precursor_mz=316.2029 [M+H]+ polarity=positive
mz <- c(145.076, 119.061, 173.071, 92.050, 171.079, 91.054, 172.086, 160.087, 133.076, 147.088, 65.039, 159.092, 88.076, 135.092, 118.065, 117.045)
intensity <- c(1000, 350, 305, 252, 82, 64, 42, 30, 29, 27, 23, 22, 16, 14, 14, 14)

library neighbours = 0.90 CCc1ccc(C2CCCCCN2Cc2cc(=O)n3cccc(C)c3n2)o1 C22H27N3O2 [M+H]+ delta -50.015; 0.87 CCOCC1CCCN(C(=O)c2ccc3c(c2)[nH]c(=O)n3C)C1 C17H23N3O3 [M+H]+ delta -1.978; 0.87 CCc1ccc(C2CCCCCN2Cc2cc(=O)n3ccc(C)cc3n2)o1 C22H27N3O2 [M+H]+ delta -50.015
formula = C18H25N3O2
precursor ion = C18H26N3O2+
fragments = 173.071 C10H9N2O+; 172.086 C10H10N3+; 160.087 C9H10N3+; 145.076 C9H9N2+; 119.061 C7H7N2+; 91.054 C7H7+
smiles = COCCN(Cc1cc(=O)n2cc(C)ccc2n1)C1CCCC1
name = 2-{[cyclopentyl(2-methoxyethyl)amino]methyl}-7-methyl-4H-pyrido[1,2-a]pyrimidin-4-one
instrument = Bruker timsTOF Pro 2
collision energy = 60 eV
ccs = 177.1
